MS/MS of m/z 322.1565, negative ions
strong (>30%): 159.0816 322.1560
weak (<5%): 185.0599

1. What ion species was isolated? [M-H]-
2. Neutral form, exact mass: 323.1634
3. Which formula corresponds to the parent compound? C19H21N3O2
4. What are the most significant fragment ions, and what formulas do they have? 159.0816 C11H11O-
5. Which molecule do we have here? N-[1-(cyclopropylmethyl)-1H-pyrazol-4-yl]-2,3-dihydrospiro[1-benzopyran-4,1'-cyclopropane]-3'-carboxamide
6. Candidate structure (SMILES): O=C(Nc1cnn(CC2CC2)c1)C1CC12CCOc1ccccc12
7. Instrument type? Bruker timsTOF Pro 2
8. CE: 20 eV
9. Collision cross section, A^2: 186.2
